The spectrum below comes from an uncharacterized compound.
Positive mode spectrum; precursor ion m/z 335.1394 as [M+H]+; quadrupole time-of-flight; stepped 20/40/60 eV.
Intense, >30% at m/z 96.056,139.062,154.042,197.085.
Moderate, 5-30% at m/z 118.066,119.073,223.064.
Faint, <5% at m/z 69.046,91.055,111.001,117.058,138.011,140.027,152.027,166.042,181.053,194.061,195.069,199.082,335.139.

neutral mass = 334.1309
precursor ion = C15H20ClN6O+
fragments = 223.064 C11H12ClN2O+, 197.085 C10H14ClN2+, 154.042 C8H9ClN+, 139.062 C5H7N4O+, 138.011 C7H5ClN+, 119.073 C8H9N+, 118.066 C8H8N+, 96.056 C4H6N3+
formula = C15H19ClN6O
rdbe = 9
groups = aniline nitrogen, urea, benzene ring, piperazine, aryl chloride
smiles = n1c(CNC(=O)N2CCN(c3ccccc3Cl)CC2)ncn1C
